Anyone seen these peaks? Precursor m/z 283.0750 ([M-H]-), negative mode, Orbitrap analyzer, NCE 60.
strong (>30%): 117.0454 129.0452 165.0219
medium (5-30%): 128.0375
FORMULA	C15H13ClN4
CLASS	Diazanaphthalenes / Benzodiazines
SMILES	Cc1ccc(Nc2nc(N)c3ccccc3n2)cc1Cl
NAME	RPW-24
